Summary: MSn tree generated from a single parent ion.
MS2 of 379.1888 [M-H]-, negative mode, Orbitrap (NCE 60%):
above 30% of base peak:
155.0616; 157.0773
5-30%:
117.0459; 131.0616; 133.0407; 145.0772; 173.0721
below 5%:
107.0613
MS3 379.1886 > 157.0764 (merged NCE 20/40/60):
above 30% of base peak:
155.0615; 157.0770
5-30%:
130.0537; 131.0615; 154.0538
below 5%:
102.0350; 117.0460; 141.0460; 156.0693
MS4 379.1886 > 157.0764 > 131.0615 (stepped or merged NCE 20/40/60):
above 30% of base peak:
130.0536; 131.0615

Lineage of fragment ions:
C20H23N6O2- -(C10H14N4O2)-> C10H9N2- -(C2H2)-> C8H7N2-
- Which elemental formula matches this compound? C20H24N6O2
- SMILES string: O=C(Nc1ccccc1N1CCCC1=O)NC1CCCN(c2ncccn2)C1
